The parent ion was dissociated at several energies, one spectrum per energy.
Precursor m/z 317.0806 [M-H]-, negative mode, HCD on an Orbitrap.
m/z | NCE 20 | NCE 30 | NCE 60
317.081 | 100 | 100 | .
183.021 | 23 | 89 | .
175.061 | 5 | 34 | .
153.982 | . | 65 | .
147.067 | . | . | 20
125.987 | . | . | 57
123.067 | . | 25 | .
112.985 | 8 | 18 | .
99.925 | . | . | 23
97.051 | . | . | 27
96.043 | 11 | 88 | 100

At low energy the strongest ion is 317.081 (C15H14ClN4O2-), but at high energy 96.043 (C3H4N4-) outgrows it.
Question: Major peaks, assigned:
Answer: 175.061 C8H7N4O-, 147.067 C7H7N4-, 97.051 C3H5N4-, 96.043 C3H4N4-
Question: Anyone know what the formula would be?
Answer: C15H15ClN4O2
Question: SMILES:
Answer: COc1ccc(-c2ccc(CNc3n[nH]c(C)n3)o2)cc1Cl
